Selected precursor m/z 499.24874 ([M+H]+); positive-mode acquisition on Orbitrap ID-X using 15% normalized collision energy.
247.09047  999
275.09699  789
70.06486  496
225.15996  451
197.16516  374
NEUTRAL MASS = 498.2413
FORMULA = C25H34N6O3S
DIAGNOSTIC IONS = 70.06486 = pyrrolinium (proline/pyrrolidine immonium)
SMILES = CNC(C)C(=O)NC(C(=O)N1CCCC1C(=O)Nc1snnc1-c1ccccc1)C1CCCCC1
